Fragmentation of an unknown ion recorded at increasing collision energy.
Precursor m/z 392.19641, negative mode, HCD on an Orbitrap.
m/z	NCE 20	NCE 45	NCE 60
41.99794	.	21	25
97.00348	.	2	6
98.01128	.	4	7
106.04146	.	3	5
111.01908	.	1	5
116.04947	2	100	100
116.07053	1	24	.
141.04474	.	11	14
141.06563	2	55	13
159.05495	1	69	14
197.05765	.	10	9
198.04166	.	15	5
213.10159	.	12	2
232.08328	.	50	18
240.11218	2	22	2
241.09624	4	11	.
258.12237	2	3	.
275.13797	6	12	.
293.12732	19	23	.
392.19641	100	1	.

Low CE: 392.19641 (C23H26N3O3-) most intense. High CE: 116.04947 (C8H6N-) most intense.
- Name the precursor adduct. [M-H]-
- Fragmentation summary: 275.13797 C15H19N2O3-, 241.09624 C14H13N2O2-, 240.11218 C14H14N3O-, 232.08328 C12H12N2O3-, 213.10159 C13H13N2O-, 198.04166 C11H6N2O2-, 159.05495 C9H7N2O-, 141.06563 C6H9N2O2-
- Neutral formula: C23H27N3O3
- Compound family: Organic acids and derivatives / Carboxylic acids and derivatives
- What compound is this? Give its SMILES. COc1ccc(CCNC(=O)C(NC(=O)c2cc3ccccc3[nH]2)C(C)C)cc1
- Any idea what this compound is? EiM08-08651
